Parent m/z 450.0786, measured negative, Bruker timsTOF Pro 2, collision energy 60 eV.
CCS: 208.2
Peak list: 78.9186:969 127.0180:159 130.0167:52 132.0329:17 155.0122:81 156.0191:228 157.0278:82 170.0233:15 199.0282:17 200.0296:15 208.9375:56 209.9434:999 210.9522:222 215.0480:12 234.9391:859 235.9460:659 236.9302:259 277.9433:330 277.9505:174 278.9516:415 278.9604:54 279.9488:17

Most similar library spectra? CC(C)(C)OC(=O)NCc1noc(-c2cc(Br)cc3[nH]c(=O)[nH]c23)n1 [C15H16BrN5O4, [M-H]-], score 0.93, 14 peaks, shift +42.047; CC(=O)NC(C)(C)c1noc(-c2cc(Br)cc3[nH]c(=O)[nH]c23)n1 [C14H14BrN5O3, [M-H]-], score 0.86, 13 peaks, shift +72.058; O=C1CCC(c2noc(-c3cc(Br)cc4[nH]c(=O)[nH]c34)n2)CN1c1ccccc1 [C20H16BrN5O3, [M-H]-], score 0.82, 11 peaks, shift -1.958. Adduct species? [M-H]-. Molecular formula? C18H22BrN5O4. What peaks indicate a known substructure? 78.9186 = bromide. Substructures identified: carbamate, benzene ring, imidazole, aryl bromide. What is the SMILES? CC(C)C(NC(=O)OC(C)(C)C)c1noc(-c2cc(Br)cc3[nH]c(=O)[nH]c23)n1.
